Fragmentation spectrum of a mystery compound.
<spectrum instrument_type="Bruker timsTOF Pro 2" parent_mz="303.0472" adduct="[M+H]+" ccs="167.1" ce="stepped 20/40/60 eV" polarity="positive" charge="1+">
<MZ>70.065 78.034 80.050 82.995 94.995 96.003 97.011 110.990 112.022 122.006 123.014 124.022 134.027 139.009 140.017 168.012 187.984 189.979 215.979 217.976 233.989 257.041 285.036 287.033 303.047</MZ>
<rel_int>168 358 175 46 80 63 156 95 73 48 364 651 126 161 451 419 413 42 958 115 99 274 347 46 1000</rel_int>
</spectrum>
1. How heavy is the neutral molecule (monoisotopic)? 302.0395
2. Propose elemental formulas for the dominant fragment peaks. 215.979 C7H6NO3S2+; 187.984 C6H6NO2S2+; 168.012 C7H6NO2S+; 140.017 C6H6NOS+; 124.022 C6H6NS+
3. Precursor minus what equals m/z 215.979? C4H9NO
4. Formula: C11H14N2O4S2
5. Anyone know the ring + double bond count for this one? 6
6. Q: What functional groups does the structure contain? carboxylic acid; sulfonamide; thioether; pyridine; pyrrolidine
7. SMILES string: O=C(O)CSc1ccc(S(=O)(=O)N2CCCC2)cn1
